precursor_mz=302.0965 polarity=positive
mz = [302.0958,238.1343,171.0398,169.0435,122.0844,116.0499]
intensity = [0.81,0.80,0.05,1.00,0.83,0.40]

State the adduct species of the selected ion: [M+H]+. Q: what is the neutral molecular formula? C15H15N3O2S. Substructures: nitrile; sulfonamide; benzene ring; pyridine. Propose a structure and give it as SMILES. Cc1cc(C)nc(NS(=O)(=O)Cc2ccc(C#N)cc2)c1. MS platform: Bruker timsTOF Pro 2. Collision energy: 20 eV. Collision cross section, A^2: 163.7.
